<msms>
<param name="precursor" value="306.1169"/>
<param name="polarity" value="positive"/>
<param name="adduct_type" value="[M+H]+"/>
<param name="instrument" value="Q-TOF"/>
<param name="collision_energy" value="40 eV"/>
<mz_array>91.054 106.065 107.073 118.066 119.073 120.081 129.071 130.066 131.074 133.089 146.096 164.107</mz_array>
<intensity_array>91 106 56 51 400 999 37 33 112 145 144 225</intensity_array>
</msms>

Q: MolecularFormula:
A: C16H19NO3S
Q: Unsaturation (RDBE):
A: 8
Q: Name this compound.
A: 3-({3-[(benzenesulfonyl)methyl]phenyl}amino)propan-1-ol
Q: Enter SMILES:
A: O=S(=O)(Cc1cccc(NCCCO)c1)c1ccccc1
